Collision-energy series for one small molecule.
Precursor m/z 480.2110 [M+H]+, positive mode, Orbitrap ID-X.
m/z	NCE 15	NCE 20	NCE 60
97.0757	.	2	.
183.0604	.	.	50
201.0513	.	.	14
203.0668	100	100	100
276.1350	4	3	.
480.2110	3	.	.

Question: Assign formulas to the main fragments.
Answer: 203.0668 C13H9F2+, 201.0513 C13H7F2+, 183.0604 C13H8F+
Question: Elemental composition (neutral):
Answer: C27H27F2N3O3
Question: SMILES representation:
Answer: COC(=O)c1ccccc1NC(=O)CN1CCN(C(c2ccc(F)cc2)c2ccc(F)cc2)CC1
